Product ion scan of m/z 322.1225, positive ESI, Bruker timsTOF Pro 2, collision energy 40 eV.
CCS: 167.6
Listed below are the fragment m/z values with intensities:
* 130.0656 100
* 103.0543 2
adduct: [M+H]+
neutral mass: 321.1147
candidate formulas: C15H19N3O3S (+1.6 ppm), C8H19F3N5O3P (-7.9 ppm), C9H19ClF3N5O2 (-8.5 ppm), C12H23N3O3S2 (-8.9 ppm); 51 CHNOPSFCl formulas within 10 ppm
formula: C15H19N3O3S
precursor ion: C15H20N3O3S+
fragments: 130.0656 C9H8N+
groups: amide; sulfonamide; benzene ring; indole; piperazine
smiles: CS(=O)(=O)N1CCN(C(=O)Cn2ccc3ccccc32)CC1
